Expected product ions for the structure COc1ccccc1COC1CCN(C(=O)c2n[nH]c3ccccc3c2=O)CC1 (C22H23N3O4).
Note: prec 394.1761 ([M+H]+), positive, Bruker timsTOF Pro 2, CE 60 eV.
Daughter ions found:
91.055 999 C7H7+
145.040 176 C8H5N2O+
121.065 140 C8H9O+
90.034 59 C6H4N+
93.070 53 C7H9+
117.045 45 C7H5N2+
Collision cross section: 190.9
